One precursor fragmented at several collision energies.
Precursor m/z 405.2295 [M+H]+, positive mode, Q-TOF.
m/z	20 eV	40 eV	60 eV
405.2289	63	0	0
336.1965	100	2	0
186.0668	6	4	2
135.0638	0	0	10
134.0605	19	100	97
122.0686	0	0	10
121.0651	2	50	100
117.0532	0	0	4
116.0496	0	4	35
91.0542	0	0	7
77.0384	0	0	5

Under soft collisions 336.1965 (C22H26NO2+) leads; under hard collisions 121.0651 (C8H9O+) leads.
1. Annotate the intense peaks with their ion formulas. 336.1965 C22H26NO2+, 134.0605 C8H8NO+, 121.0651 C8H9O+, 116.0496 C8H6N+
2. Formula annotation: C24H28N4O2
3. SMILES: COc1ccc(C2(CNC(=O)c3ccccc3Cn3cncn3)CCCCC2)cc1
